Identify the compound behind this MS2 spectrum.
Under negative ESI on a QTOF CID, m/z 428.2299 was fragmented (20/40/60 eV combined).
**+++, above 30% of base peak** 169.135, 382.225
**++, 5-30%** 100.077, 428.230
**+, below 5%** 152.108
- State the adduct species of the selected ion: [M+HCOO]-
- Proposed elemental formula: C21H29N5O2
- Proposed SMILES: CC(C)NC(=O)C1CCCN(C(=O)NCc2cnn(Cc3ccccc3)c2)C1
